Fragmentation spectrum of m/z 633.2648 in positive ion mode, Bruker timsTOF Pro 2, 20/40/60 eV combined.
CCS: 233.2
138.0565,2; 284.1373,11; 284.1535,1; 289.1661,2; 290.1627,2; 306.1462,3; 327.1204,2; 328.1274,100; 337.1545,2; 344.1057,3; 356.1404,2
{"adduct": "[2M+Na]+", "formula": "C15H19N3O4", "fragments": "328.1274 C15H19N3NaO4+, 284.1373 C14H19N3NaO2+", "smiles": "CCCc1occc1C(=O)N1CCCC(c2n[nH]c(=O)o2)C1"}
